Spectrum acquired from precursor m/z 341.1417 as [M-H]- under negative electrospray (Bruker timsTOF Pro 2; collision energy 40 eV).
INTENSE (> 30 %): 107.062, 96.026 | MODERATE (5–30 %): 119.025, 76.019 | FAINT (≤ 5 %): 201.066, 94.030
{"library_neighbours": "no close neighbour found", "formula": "C18H19FN4O2", "fragments": "119.025 C6H3N2O-, 107.062 C6H7N2-, 96.026 C5H3FN-", "name": "1-(3-fluoropyridine-4-carbonyl)-N-(5-methylpyridin-2-yl)piperidine-3-carboxamide", "smiles": "Cc1ccc(NC(=O)C2CCCN(C(=O)c3ccncc3F)C2)nc1"}
